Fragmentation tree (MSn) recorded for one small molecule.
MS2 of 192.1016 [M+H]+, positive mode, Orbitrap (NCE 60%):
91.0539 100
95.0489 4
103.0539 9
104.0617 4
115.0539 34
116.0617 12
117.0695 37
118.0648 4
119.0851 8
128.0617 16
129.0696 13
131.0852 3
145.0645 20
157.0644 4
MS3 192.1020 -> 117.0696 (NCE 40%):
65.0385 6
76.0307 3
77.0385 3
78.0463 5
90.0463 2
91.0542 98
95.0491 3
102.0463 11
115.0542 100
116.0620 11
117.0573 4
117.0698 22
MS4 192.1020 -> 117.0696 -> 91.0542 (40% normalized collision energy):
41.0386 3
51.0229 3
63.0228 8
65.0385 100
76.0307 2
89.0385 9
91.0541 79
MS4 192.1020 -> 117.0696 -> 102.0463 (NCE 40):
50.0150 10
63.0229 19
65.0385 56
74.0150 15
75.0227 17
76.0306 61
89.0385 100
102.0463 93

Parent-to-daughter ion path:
C11H14NO2+ -(C2H5NO2)-> C9H9+ -(C2H2)-> C7H7+
C11H14NO2+ -(C2H5NO2)-> C9H9+ -(CH3)-> C8H6+
Formula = C11H13NO2
Smiles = O=C(O)c1ccc2c(c1)CCNCC2
